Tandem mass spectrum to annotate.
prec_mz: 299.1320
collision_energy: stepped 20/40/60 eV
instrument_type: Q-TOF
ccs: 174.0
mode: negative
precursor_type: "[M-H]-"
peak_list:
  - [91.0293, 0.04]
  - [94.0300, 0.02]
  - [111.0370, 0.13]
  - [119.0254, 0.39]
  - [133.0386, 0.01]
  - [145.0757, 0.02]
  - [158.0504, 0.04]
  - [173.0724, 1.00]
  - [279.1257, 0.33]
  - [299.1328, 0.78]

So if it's [M-H]-, the molecule itself is 299.1320 + 1.0073 = 300.1393 Da.
32 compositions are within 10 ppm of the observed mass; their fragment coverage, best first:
C13H18F2N4O2 -1.7 ppm, 98%
C16H17FN4O +2.1 ppm, 98%
C14H22FN2O2P -3.4 ppm, 98%
C9H14F2N10 +7.3 ppm, 97%
No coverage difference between C16H17FN4O and C13H18F2N4O2 was observed; formula = C16H17FN4O (+2.1 ppm, RDBE 10).
Diagnostic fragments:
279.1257 C16H15N4O-, loss of hydrogen fluoride (FH)
173.0724 C10H9N2O-, loss of C6H7FN2
158.0504 C9H6N2O-, loss of C7H10FN2
119.0254 C6H3N2O-, loss of C10H13FN2
111.0370 C5H4FN2-, loss of C11H12N2O
Bond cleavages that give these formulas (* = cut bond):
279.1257 *c1cnccc1NC(=O)C1CN(c2ccccn2)CC1C
173.0724 *C(=O)C1CN(c2ccccn2)CC1*
119.0254 *C(=O)Nc1ccncc1*
111.0370 *Nc1ccncc1F
It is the C16H17FN4O compound drawn as CC1CN(c2ccccn2)CC1C(=O)Nc1ccncc1F.
